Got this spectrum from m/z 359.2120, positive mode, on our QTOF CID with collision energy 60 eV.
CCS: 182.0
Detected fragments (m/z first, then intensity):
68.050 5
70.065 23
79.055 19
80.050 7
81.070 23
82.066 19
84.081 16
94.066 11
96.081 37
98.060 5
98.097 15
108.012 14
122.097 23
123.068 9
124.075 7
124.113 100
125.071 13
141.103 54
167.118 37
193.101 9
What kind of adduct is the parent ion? [M+H]+. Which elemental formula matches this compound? C16H30N4O3S. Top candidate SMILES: C1CC(CNS(C)(=O)=O)CN(C(=O)NC2CCN(C3CC3)CC2)C1.
